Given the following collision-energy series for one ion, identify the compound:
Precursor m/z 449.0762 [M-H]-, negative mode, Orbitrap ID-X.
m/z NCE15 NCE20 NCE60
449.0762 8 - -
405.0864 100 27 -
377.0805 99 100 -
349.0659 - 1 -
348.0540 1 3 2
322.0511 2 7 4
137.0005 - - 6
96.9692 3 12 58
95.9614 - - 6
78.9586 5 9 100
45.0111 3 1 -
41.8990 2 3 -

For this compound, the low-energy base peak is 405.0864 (C16H15FN6O4P-) and the high-energy base peak is 78.9586 (O3P-).
Fragments: 405.0864 C16H15FN6O4P-, 96.9692 H2O4P-, 78.9586 O3P-
Formula: C17H16FN6O6P
Class: Phenylpyridines
Smiles: Cn1nnc(-c2ccc(-c3ccc(N4CC(COP(=O)(O)O)OC4=O)cc3F)cn2)n1
Name: Tedizolid phosphate
